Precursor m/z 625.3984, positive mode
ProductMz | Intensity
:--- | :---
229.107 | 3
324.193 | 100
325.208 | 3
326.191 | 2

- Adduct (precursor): [2M+Na]+
- Neutral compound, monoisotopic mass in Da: 301.2042
- Determine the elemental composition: C19H27NO2
- Structure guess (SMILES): CC(C)(CC(=O)N1CCC(O)C12CCCC2)c1ccccc1
- MS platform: Bruker timsTOF Pro 2
- Energy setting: 60 eV
- Collision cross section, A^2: 237.4
